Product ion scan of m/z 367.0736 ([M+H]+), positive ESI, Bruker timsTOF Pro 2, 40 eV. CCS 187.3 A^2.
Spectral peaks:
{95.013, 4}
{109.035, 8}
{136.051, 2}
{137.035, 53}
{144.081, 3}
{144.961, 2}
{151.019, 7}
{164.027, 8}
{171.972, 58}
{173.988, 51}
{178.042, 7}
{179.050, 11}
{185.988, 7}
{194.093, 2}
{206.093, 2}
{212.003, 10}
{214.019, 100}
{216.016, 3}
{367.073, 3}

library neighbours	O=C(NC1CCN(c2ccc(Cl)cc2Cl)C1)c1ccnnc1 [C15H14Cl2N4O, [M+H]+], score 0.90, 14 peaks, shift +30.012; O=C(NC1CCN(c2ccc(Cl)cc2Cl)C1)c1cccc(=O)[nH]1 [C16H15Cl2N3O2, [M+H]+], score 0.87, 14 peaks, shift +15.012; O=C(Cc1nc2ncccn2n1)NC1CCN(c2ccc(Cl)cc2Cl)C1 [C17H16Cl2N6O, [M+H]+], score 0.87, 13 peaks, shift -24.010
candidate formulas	C16H16Cl2N4O2 (+3.5 ppm), C12H14N8O2S2 (-4.9 ppm), C15H15F4O4P (+5.2 ppm), C13H22Cl2F2O3S (+7.8 ppm); 162 CHNOPSFCl formulas within 10 ppm
formula	C16H16Cl2N4O2
fragments	214.019 C10H10Cl2N+; 171.972 C7H4Cl2N+; 137.035 C6H5N2O2+
smiles	Cn1nc(C(=O)NC2CCN(c3ccc(Cl)cc3Cl)C2)ccc1=O
